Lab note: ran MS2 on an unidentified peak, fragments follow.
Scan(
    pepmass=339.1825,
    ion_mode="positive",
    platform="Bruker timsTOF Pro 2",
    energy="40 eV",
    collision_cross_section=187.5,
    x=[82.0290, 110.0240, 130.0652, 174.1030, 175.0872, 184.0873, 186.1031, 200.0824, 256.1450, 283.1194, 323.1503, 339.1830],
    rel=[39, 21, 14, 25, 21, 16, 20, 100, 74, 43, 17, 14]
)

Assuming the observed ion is [M+H-H2O]+, M is 339.1825 + 17.0033 = 356.1858 Da.
48 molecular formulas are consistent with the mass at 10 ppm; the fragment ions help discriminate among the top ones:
C17H29N2O4P -2.0 ppm, 100%
C10H26FN8O3P +2.3 ppm, 90%
C19H24N4O3 +2.7 ppm, 100%
C13H25N8O2P +5.6 ppm, 95%
C12H21FN10O2 +7.0 ppm, 95%
Equal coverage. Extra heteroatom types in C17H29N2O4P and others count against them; C19H24N4O3 stands (+2.7 ppm, RDBE 10).
Product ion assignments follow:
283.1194 C15H15N4O2+, loss of C4H8
256.1450 C15H18N3O+, loss of C4H5NO
200.0824 C11H10N3O+, loss of C8H13NO
186.1031 C11H12N3+, loss of C8H11NO2
175.0872 C10H11N2O+, loss of C9H12N2O
174.1030 C10H12N3+, loss of C9H11NO2
82.0290 C4H4NO+, loss of C15H19N3O
Portions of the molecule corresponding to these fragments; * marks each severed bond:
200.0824 *NC(=O)c1cc(C)n(-c2ccc(*)cc2)n1
Assigned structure COc1ccc(-n2nc(C(=O)NCC3CCN(C(C)=O)C3)cc2C)cc1; molecular formula C19H24N4O3.
